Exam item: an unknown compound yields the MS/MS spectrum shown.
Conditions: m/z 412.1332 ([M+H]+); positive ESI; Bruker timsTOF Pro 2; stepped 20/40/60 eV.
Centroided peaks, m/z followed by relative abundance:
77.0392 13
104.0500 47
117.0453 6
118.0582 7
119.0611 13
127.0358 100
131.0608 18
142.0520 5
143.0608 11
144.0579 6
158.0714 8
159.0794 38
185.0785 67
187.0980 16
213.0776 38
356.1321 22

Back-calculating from [M+H]+, 412.1332 - 1.0073 yields a neutral mass of 411.1259 Da.
Of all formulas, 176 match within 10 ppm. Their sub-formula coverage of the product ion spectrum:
C14H21N9O2S2 -0.1 ppm, 100%
C19H15F2N7O2 +1.0 ppm, 100%
C16H16F3N7O3 -1.8 ppm, 100%
C13H17N9O7 +2.0 ppm, 100%
In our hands C19H15F2N7O2 and C13H17N9O7 covered the product ions equally; we went with C19H15F2N7O2 (+1.0 ppm, RDBE 15).
Assigned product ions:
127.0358 C7H5F2+, loss of C12H11N7O2
104.0500 C7H6N+, loss of C12H10F2N6O2
Fragment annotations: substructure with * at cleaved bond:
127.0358 *Cc1ccc(F)cc1F
Best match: C(NC(=O)Cc1noc(Cn2nnc(-c3ccccc3)n2)n1)c1ccc(F)cc1F [C19H15F2N7O2]
